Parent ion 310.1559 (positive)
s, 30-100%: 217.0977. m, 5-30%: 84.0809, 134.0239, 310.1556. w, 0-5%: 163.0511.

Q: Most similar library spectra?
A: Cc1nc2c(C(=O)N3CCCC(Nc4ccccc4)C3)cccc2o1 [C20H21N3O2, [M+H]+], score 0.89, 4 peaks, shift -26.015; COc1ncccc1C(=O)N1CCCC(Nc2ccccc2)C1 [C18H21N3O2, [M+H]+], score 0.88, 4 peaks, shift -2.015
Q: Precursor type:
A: [M+H]+
Q: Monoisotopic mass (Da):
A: 309.1477
Q: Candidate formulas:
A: C18H19N3O2 (+2.9 ppm), C17H24ClNO2 (-3.0 ppm), C15H23ClF3N (+4.9 ppm), C13H17F2N7 (-8.8 ppm), C12H24ClN3O4 (+10.0 ppm); 26 CHNOPSFCl formulas within 10 ppm
Q: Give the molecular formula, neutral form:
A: C18H19N3O2
Q: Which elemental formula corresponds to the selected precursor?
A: C18H20N3O2+
Q: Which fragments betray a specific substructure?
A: 84.0809 = tetrahydropyridinium (piperidine type)
Q: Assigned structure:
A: Cc1oc(C#N)cc1C(=O)N1CCCC(Nc2ccccc2)C1
Q: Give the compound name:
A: 5-methyl-4-[3-(phenylamino)piperidine-1-carbonyl]furan-2-carbonitrile
Q: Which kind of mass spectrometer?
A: Bruker timsTOF Pro 2
Q: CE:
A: 20 eV
Q: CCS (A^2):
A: 177.7
